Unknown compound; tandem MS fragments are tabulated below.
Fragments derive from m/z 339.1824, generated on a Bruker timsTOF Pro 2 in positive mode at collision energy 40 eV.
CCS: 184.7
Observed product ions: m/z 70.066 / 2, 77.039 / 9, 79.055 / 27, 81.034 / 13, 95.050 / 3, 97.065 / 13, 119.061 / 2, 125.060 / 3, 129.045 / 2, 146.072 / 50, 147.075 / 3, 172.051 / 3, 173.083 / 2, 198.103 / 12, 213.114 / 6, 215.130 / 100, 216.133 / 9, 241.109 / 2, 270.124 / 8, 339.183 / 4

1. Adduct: [M+H]+
2. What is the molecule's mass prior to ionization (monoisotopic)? 338.1743
3. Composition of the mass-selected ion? C19H23N4O2+
4. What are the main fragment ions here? 215.130 C12H15N4+, 146.072 C8H8N3+, 79.055 C6H7+
5. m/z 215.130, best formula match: C12H15N4+
6. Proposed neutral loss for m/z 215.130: C7H8O2
7. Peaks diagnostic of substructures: 77.039 = phenyl
8. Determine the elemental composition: C19H22N4O2
9. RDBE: 11
10. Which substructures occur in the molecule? amide, aniline nitrogen, benzene ring, pyrrolidine
11. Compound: N-[3-(pyrrolidin-1-yl)quinoxalin-2-yl]-7-oxabicyclo[2.2.1]heptane-2-carboxamide
12. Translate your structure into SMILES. O=C(Nc1nc2ccccc2nc1N1CCCC1)C1CC2CCC1O2
